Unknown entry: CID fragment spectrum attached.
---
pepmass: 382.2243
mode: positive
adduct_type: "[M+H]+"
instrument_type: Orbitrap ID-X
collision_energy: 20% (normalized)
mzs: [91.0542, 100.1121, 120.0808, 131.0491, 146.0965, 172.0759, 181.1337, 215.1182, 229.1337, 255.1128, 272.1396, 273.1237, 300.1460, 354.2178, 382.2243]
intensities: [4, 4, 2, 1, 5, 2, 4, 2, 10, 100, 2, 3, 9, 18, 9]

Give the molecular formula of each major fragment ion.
300.1460 C15H18N5O2+, 146.0965 C10H12N+, 91.0542 C7H7+
Predicted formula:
C21H27N5O2
Index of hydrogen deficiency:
11
Top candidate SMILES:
O=C(NC1CCCCC1)c1cn(CC2CC(=O)N(Cc3ccccc3)C2)nn1
